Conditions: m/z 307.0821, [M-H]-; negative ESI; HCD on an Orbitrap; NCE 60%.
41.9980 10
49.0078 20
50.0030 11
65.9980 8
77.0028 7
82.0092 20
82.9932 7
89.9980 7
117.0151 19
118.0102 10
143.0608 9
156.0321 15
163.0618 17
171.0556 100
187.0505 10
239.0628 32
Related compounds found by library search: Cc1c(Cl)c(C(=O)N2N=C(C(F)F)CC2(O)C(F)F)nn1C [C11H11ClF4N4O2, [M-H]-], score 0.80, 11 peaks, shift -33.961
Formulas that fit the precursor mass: C11H12F4N4O2 (-0.9 ppm), C16H20O2S2 (-3.6 ppm), C13H22Cl2N2S (+4.2 ppm); 28 CHNOPSFCl formulas within 5 ppm
Molecular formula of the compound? C11H12F4N4O2
Fragment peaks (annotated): 187.0505 C5H7F4N2O-; 171.0556 C5H7F4N2-; 156.0321 C4H4F4N2-; 89.9980 C5NO-; 50.0030 C3N-; 41.9980 CNO-
What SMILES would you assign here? Cc1cc(C(=O)N2N=C(C(F)F)CC2(O)C(F)F)nn1C
